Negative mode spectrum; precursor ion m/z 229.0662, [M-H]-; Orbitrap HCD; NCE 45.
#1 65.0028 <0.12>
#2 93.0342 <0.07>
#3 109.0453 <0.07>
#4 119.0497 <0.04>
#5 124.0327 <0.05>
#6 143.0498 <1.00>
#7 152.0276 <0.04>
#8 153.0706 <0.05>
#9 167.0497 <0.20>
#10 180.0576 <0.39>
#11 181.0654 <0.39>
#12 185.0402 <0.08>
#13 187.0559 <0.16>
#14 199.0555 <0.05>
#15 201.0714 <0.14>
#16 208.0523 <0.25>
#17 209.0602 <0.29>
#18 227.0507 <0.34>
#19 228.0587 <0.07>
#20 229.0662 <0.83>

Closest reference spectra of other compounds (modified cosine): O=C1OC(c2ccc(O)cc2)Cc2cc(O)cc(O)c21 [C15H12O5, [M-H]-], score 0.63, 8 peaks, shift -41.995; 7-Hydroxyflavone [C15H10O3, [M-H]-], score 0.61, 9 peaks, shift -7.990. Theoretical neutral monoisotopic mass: 230.0743. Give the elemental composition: C14H11FO2. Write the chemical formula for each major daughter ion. 209.0602 C14H9O2-, 201.0714 C13H10FO-, 181.0654 C13H9O-, 119.0497 C8H7O-, 109.0453 C7H6F-, 93.0342 C6H5O-. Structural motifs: phenol, benzene ring, aryl fluoride. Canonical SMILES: Oc1ccc(C=Cc2cc(O)cc(F)c2)cc1.
